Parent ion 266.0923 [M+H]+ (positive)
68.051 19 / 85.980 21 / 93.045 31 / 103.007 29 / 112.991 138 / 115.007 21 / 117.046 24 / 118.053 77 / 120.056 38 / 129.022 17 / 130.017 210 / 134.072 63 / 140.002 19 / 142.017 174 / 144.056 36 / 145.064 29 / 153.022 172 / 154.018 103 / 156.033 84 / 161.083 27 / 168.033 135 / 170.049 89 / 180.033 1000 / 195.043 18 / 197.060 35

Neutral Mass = 265.0843
Formula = C10H12ClN7
Fragments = 180.033 C8H7ClN3+; 170.049 C7H9ClN3+; 168.033 C7H7ClN3+; 154.018 C6H5ClN3+; 153.022 C7H6ClN2+; 142.017 C5H5ClN3+; 130.017 C4H5ClN3+; 112.991 C4H2ClN2+
Rdbe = 8
Groups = primary amine; pyrrolidine; pyrimidine; aryl chloride
Smiles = C1C(n2ccnn2)C(N)CN1c1ncc(Cl)cn1
Instrument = Bruker timsTOF Pro 2
Collision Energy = 40 eV
Ccs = 161.5
